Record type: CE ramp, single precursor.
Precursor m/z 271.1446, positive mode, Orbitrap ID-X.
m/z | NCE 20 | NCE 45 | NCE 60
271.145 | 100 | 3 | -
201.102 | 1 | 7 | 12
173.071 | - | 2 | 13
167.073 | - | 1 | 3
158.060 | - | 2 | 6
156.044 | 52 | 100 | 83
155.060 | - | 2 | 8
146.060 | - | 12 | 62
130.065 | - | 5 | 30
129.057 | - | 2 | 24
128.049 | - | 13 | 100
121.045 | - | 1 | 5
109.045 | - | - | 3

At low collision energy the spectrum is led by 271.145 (C16H19N2O2+); at high energy, 128.049 (C9H6N+) takes over.
{"adduct": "[M+H]+", "fragments": "201.102 C12H13N2O+, 173.071 C10H9N2O+, 156.044 C10H6NO+, 130.065 C9H8N+, 129.057 C9H7N+, 128.049 C9H6N+", "formula": "C16H18N2O2", "smiles": "C1CC(N(CC)C(=O)c2ccc3cccnc3c2)CO1"}
